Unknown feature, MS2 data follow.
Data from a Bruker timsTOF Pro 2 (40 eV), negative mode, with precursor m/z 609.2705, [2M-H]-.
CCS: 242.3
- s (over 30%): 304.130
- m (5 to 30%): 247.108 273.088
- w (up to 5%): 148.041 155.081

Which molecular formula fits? C15H19N3O4
Inferred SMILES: N(C)C(=O)CN(CCC)C(=O)c1ccc2c(c1)NC(=O)CO2
